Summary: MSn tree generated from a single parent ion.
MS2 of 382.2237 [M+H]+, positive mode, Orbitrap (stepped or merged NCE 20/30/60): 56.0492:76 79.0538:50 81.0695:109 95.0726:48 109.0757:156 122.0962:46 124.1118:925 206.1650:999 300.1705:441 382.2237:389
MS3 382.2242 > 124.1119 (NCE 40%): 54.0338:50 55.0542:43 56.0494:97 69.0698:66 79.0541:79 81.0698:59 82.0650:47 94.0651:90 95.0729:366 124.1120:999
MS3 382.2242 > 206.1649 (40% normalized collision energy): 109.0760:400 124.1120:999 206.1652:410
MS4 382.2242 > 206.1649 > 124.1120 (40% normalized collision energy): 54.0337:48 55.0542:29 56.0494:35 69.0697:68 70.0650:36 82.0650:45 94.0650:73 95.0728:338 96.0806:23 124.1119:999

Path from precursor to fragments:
C21H28N5O2+ -(C13H14N4O2)-> C8H14N+
C21H28N5O2+ -(C9H8N2O2)-> C12H20N3+ -(C4H6N2)-> C8H14N+
From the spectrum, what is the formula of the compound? C21H27N5O2. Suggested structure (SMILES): COc1ccc2c(=O)n(CC3CCN(CCn4cc(C)cn4)CC3)cnc2c1. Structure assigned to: 7-methoxy-3-({1-[2-(4-methyl-1H-pyrazol-1-yl)ethyl]piperidin-4-yl}methyl)-3,4-dihydroquinazolin-4-one.
